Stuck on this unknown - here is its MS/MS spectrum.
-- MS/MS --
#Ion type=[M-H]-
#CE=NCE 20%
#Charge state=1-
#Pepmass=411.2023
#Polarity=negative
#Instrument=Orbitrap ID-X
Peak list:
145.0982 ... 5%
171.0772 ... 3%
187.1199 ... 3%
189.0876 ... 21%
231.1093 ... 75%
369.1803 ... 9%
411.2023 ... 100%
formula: C22H28N4O4
smiles: NC(N)=NCCCC(NC(=O)COCC(c1ccccc1)c1ccccc1)C(=O)O
